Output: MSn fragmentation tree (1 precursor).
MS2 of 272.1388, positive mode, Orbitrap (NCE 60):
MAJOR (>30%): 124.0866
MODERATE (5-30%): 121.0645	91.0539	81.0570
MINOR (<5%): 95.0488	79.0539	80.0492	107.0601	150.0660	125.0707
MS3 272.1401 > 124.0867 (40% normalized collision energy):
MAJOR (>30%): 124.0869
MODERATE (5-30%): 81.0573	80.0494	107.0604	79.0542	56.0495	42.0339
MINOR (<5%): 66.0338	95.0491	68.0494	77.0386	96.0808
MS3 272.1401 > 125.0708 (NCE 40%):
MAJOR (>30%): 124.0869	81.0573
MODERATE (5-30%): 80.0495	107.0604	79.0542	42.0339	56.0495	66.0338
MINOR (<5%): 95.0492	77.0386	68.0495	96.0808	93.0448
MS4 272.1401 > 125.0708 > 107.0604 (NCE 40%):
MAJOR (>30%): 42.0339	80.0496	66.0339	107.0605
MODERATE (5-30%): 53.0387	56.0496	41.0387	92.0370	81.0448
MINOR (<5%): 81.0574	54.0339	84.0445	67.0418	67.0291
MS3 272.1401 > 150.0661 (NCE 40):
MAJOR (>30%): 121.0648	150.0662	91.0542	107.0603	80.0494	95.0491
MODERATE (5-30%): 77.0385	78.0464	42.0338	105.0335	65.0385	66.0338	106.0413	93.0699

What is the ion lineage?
C15H18N3O2+ -(C9H8O2)-> C6H10N3+
C15H18N3O2+ -(C8H10O)-> C7H8N3O+
1. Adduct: [M+H]+
2. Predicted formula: C15H17N3O2
3. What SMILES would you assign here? COc1cccc(CC(=O)Nc2cc(C)c(C)nn2)c1
